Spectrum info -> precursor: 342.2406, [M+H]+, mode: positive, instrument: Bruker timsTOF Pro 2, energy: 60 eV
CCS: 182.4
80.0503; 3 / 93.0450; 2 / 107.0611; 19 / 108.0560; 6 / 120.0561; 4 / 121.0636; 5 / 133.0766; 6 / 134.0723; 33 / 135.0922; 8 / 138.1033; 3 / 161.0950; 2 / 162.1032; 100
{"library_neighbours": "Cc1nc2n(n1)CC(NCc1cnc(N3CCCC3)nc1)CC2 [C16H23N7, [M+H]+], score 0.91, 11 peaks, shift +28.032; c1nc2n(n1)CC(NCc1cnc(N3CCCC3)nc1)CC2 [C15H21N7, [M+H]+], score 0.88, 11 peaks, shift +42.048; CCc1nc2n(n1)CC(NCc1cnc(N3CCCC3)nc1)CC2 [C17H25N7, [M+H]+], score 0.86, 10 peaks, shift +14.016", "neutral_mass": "341.2328", "candidate_formulas": "C18H27N7 (+1.6 ppm), C12H29F2N7O2 (-5.1 ppm), C15H31N7S (-8.3 ppm); 20 CHNOPSFCl formulas within 10 ppm", "formula": "C18H27N7", "smiles": "c12nc(C(C)C)nn1CC(NCc1cnc(N3CCCC3)nc1)CC2"}
